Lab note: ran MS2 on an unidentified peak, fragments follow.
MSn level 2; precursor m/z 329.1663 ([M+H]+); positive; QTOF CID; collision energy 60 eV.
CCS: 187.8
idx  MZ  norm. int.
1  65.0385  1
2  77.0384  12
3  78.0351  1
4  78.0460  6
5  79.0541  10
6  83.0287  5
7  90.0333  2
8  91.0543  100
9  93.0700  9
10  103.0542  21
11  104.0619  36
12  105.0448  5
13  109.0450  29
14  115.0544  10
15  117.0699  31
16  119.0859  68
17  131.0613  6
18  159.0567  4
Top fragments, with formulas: 119.0859 C9H11+, 104.0619 C8H8+, 91.0543 C7H7+
Annotate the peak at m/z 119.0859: C9H11+
Formula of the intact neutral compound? C19H21FN2O2
Total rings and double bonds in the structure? 10
Groups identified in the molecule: amide; benzene ring; aryl fluoride
Enter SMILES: CCc1ccc(CNC(=O)CNC(=O)Cc2cccc(F)c2)cc1
